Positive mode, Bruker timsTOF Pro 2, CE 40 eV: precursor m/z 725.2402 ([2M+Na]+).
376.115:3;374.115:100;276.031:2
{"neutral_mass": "351.1253", "formula": "C16H21N3O4S", "smiles": "CC(C)Cc1nnc(NS(=O)(=O)c2cccc3c2OC(C)(C)C3)o1", "name": "2,2-dimethyl-N-[5-(2-methylpropyl)-1,3,4-oxadiazol-2-yl]-2,3-dihydro-1-benzofuran-7-sulfonamide"}
